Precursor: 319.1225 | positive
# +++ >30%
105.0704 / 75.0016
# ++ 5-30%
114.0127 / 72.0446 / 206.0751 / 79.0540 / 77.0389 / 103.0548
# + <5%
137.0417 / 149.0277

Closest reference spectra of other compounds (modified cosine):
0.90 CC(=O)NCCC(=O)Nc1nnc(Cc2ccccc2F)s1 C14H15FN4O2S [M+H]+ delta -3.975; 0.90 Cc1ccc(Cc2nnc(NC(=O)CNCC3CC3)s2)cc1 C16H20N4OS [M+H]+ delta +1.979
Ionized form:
[M+H]+
Suggest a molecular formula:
C15H18N4O2S
Top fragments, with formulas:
206.0751 C10H12N3S+; 114.0127 C3H4N3S+; 105.0704 C8H9+; 79.0540 C6H7+; 72.0446 C3H6NO+
Signature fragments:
77.0389 = phenyl
In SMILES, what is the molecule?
O=C(CCNC(C)=O)Nc1nnc(Cc2ccc(C)cc2)s1
Instrument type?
Bruker timsTOF Pro 2
CE:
60 eV
Collision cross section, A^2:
177.0
